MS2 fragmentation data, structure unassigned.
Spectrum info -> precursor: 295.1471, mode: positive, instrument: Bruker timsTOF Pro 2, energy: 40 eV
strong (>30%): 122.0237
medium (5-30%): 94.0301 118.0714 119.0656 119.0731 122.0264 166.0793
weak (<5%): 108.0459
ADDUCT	[M+H]+
FORMULA	C15H22N2O2S
NAME	4-[6-(tert-butoxy)pyridine-3-carbonyl]-1,4-thiazepane
SMILES	c1cc(OC(C)(C)C)ncc1C(=O)N1CCCSCC1
